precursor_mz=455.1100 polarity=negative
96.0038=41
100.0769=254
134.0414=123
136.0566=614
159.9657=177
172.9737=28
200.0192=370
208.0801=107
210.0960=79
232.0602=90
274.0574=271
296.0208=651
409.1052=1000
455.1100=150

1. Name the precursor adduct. [M+HCOO]-
2. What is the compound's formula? C19H23FN2O3S2
3. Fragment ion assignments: 409.1052 C19H22FN2O3S2-, 200.0192 C8H7FNO2S-, 136.0566 C8H7FN-
4. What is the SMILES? CC(C)(C)C(=O)NCCc1ccc(S(=O)(=O)N2CCc3cc(F)ccc32)s1
5. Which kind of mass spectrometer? Bruker timsTOF Pro 2
6. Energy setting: stepped 20/40/60 eV
7. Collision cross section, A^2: 194.3
